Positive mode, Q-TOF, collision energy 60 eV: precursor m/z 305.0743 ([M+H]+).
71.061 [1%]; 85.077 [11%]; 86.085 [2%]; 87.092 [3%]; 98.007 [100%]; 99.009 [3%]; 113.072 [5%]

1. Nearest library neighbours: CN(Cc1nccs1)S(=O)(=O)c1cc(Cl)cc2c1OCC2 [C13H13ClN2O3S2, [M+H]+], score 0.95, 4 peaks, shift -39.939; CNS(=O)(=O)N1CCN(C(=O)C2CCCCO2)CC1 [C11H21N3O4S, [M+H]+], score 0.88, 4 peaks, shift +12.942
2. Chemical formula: C10H16N4O3S2
3. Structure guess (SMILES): CS(=O)(=O)N1CCN(C(=O)NCc2nccs2)CC1
